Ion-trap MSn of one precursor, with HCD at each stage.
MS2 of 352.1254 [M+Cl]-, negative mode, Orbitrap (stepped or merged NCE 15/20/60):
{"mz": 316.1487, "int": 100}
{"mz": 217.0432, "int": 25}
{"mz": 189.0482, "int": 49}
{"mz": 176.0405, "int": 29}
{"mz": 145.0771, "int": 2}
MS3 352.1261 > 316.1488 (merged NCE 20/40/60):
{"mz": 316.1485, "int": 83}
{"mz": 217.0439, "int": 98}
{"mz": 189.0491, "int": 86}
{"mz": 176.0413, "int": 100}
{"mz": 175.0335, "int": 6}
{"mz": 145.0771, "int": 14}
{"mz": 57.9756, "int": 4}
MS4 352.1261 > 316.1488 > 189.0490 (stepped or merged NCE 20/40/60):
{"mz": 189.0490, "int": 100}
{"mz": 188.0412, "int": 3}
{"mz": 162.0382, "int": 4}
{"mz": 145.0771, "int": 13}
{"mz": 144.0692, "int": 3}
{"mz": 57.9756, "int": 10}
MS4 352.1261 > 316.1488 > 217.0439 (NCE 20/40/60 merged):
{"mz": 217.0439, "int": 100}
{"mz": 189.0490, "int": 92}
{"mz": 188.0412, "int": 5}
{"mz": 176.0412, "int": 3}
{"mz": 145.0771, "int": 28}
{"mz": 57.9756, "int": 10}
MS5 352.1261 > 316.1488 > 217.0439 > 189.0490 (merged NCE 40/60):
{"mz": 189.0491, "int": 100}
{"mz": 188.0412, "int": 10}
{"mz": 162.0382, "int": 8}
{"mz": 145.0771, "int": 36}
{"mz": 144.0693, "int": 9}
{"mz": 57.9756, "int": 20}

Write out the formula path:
C17H23ClN3OS- -(ClH)-> C17H22N3OS- -(C7H13NO)-> C10H9N2S-
C17H23ClN3OS- -(ClH)-> C17H22N3OS- -(C6H13N)-> C11H9N2OS- -(CO)-> C10H9N2S-
1. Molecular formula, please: C17H23N3OS
2. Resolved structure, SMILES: Cc1cc2nc(SCC(=O)N3CCCCCC3)[nH]c2cc1C
3. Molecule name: 2-(1-azepanyl)-2-oxoethyl 5,6-dimethyl-1H-benzimidazol-2-yl sulfide
